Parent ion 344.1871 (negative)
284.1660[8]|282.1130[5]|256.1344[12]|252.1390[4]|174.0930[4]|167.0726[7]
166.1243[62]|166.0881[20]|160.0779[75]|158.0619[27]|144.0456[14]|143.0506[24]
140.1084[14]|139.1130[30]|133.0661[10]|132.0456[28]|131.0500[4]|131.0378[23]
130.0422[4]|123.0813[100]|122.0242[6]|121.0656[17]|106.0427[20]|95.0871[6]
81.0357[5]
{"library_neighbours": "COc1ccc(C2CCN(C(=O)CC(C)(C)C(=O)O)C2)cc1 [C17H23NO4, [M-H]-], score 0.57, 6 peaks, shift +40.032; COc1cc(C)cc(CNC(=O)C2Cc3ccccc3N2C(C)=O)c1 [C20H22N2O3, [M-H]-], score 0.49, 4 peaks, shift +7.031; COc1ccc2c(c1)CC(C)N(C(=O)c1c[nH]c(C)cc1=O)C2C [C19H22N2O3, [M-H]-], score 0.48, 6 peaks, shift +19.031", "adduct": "[M-H]-", "candidate_formulas": "C20H27NO4 (+1.1 ppm), C18H29F2NOS (+1.7 ppm), C15H28ClN5O2 (+3.5 ppm), C14H29F2NO6 (-5.6 ppm), C17H31NO4S (-8.7 ppm); 28 CHNOPSFCl formulas within 10 ppm", "formula": "C20H27NO4", "smiles": "COc1ccc2c(c1)N(C(=O)CC1(C(=O)O)CCCCC1)CCCC2", "name": "1-[2-(8-methoxy-2,3,4,5-tetrahydro-1H-1-benzazepin-1-yl)-2-oxoethyl]cyclohexane-1-carboxylic acid", "instrument": "Bruker timsTOF Pro 2", "collision_energy": "60 eV", "ccs": "183.8"}
